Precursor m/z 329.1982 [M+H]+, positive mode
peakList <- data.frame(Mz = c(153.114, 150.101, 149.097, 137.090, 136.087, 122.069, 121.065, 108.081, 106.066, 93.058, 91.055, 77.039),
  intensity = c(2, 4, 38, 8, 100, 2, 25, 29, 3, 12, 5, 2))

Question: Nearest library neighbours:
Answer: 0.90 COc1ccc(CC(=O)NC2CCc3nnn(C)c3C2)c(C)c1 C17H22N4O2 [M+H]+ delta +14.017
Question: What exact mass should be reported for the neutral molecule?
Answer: 328.1899
Question: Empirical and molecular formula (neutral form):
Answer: C18H24N4O2
Question: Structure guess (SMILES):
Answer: COc1ccccc1C(C)(C)C(=O)NC1CCc2nnn(C)c2C1
Question: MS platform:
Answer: Bruker timsTOF Pro 2
Question: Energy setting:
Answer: 40 eV
